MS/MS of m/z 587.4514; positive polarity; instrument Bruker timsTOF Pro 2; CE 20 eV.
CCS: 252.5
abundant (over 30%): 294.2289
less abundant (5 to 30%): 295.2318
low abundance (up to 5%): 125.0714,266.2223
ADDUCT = [2M+H]+
NEUTRAL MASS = 293.2216
PRECURSOR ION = C30H55N10O2+
FRAGMENTS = 294.2289 C15H28N5O+
FORMULA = C15H27N5O
RDBE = 5
GROUPS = amide; primary amine
SMILES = NCCCn1cc(C(=O)NCCCC2CCCCC2)nn1
